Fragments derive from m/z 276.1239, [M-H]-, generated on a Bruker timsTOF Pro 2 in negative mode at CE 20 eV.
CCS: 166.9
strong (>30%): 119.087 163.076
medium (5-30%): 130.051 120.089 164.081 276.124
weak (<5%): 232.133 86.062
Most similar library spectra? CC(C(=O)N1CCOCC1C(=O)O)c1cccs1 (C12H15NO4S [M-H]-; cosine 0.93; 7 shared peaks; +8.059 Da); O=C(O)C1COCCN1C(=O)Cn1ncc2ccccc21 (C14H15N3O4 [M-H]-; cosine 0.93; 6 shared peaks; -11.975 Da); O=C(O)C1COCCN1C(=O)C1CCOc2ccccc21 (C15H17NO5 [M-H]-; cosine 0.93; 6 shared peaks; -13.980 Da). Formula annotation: C15H19NO4. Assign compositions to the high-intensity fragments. 130.051 C5H8NO3-, 119.087 C9H11-. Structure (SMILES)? CCC(C(=O)N1CCOCC1C(=O)O)c1ccccc1.
